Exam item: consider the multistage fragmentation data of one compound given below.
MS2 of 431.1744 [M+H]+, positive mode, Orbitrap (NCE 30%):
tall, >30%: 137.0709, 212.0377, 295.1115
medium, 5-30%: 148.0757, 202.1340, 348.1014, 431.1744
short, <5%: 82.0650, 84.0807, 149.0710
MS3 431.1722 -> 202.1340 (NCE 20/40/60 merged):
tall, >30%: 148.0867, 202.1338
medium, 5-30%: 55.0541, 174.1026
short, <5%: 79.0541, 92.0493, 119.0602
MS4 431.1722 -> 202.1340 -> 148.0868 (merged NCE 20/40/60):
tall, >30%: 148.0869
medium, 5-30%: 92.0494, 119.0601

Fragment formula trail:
C21H27N4O4S+ -(C9H11NO4S)-> C12H16N3+ -(C4H6)-> C8H10N3+
From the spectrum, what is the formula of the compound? C21H26N4O4S. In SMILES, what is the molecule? CN(C)S(=O)(=O)c1ccc(C(=O)N2CCC(n3nc(C4CC4)ccc3=O)CC2)cc1.
